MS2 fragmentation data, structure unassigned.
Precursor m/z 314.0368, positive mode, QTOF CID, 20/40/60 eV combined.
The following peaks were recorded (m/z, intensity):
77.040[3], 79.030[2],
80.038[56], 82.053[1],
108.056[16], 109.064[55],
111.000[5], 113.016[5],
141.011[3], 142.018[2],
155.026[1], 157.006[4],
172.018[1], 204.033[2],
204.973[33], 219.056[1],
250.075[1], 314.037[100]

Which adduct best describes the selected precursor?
[M+H]+
Any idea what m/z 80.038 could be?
C4H4N2+
Determine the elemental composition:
C12H12ClN3O3S
Connectivity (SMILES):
COc1ccc(Cl)cc1S(=O)(=O)N(C)c1cnccn1
Annotated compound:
5-chloro-2-methoxy-N-methyl-N-(pyrazin-2-yl)benzene-1-sulfonamide
